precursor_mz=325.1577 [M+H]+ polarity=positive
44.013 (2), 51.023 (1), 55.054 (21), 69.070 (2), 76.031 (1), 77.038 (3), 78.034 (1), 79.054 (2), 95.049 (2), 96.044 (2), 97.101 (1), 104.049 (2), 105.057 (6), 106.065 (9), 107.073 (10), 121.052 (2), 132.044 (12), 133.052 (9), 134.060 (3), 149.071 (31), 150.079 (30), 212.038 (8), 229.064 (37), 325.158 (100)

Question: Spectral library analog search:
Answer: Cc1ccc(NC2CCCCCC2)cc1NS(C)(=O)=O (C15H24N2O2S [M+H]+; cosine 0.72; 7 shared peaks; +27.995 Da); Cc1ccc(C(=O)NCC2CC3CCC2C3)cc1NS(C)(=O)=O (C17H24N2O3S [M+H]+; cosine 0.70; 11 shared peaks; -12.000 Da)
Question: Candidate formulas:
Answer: C16H24N2O3S (-1.0 ppm), C18H25ClO3 (+3.7 ppm), C16H22ClFN4 (-3.9 ppm); 20 CHNOPSFCl formulas within 5 ppm
Question: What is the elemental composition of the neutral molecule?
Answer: C16H24N2O3S
Question: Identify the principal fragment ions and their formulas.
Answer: 229.064 C9H13N2O3S+; 150.079 C8H10N2O+; 149.071 C8H9N2O+; 133.052 C8H7NO+; 132.044 C8H6NO+; 107.073 C7H9N+; 106.065 C7H8N+; 55.054 C4H7+
Question: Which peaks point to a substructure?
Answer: 77.038 = phenyl
Question: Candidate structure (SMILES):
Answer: C1CCCCCC1NC(=O)c1ccc(N(C)S(C)(=O)=O)cc1
Question: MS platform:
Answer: Orbitrap ID-X, MSn scans merged into one pseudo-MS2
Question: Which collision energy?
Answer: merged NCE 15/20/40/45/60
